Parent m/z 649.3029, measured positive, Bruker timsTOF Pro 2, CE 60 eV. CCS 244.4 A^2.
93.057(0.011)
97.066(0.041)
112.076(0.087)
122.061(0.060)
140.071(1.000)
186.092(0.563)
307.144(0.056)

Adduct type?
[2M+H]+
Neutral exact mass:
324.1474
What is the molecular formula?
C19H20N2O3
Annotate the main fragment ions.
186.092 C12H12NO+; 140.071 C7H10NO2+; 112.076 C6H10NO+
Proposed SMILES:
O=C(CCC1CCC(=O)N1)Nc1cccc(Oc2ccccc2)c1
